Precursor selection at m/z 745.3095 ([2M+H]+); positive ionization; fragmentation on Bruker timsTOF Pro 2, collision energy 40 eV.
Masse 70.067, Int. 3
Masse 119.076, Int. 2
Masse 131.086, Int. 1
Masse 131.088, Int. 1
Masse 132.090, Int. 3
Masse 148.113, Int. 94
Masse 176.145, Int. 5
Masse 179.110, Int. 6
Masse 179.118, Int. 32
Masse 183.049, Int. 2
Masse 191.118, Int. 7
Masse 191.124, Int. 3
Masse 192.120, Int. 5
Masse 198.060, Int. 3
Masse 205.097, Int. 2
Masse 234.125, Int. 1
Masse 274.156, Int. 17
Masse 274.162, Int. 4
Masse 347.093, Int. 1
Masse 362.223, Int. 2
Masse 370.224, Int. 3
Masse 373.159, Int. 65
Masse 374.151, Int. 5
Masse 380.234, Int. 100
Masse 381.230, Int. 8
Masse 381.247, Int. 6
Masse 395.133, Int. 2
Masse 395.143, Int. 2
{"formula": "C20H24N2O3S", "name": "1-[1-(4-methanesulfonylphenyl)ethyl]-3-[(1-phenylcyclopropyl)methyl]urea", "smiles": "O=C(NCC1(c2ccccc2)CC1)NC(C)c1ccc(S(C)(=O)=O)cc1"}
